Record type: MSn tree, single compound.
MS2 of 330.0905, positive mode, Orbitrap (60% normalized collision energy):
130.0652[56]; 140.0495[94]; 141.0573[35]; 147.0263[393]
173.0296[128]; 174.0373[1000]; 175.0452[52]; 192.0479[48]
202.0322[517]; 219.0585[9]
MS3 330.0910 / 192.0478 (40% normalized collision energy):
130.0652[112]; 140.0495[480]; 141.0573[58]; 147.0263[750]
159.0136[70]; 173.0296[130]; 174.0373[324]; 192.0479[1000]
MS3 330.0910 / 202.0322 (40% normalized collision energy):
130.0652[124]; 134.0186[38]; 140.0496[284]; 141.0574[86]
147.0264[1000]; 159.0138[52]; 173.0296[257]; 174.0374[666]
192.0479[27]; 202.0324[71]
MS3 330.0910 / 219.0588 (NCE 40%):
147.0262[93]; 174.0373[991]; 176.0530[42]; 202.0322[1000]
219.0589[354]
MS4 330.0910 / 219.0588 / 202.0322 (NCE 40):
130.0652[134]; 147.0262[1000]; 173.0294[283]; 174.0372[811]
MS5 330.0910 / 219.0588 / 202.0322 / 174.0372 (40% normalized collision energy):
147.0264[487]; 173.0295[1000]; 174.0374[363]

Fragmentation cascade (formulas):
C16H16N3O3S+, minus C5H8N2O2 gives C11H8NOS+
C16H16N3O3S+, minus C5H5NO2 gives C11H11N2OS+, minus H3N gives C11H8NOS+, minus CO gives C10H8NS+
- The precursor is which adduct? [M+H]+
- Elemental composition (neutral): C16H15N3O3S
- What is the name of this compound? N-(2,6-dioxopiperidin-3-yl)-2-methyl-6-(thiophen-2-yl)pyridine-3-carboxamide
- Translate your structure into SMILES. C1CC(NC(=O)c2ccc(-c3cccs3)nc2C)C(=O)NC1=O
